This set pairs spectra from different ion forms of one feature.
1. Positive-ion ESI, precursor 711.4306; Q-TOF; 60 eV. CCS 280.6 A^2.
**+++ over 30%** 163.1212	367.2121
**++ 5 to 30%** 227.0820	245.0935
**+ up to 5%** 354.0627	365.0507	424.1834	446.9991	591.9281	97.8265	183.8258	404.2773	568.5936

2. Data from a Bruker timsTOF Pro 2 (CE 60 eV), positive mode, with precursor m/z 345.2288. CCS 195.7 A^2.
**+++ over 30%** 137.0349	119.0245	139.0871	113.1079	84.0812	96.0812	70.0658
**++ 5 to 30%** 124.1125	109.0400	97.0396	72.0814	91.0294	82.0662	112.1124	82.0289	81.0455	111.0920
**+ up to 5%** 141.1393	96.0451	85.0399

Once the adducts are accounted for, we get 344.2207 from 711.4306 as [2M+Na]+; 344.2215 from 345.2288 as [M+H]+.
Formula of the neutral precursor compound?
C19H28N4O2
MS2 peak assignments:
from the [M+H]+ precursor, 139.0871 C7H11N2O+, 137.0349 C6H5N2O2+, 119.0245 C6H3N2O+, 113.1079 C6H13N2+, 84.0812 C5H10N+
Output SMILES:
O=C(Nc1ccc(OC2CCCC2)nc1)N1CCC(N2CCCC2)C1
